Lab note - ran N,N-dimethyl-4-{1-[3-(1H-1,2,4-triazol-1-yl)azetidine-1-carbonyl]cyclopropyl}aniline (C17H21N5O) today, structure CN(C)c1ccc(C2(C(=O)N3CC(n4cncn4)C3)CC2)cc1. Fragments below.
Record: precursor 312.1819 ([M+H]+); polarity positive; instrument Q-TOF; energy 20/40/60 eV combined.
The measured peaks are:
312.183 27
160.113 999
159.104 31
158.097 55
145.089 178
144.082 214
132.081 62
131.074 59
130.066 65
118.066 48
117.063 43
116.062 28
115.055 37
91.055 24
